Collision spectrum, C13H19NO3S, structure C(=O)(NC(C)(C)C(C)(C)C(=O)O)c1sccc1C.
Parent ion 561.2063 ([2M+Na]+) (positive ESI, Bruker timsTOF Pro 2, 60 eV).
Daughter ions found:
Ion at 137.095, int. 6 / Ion at 142.029, int. 6 / Ion at 150.088, int. 6 / Ion at 150.092, int. 4 / Ion at 164.015, int. 100 / Ion at 292.099, int. 6
Ion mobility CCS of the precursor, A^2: 227.7
